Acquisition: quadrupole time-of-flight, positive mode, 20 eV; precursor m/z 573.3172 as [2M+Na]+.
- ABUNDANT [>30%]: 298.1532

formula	C15H21N3O2
fragments	298.1532 C15H21N3NaO2+
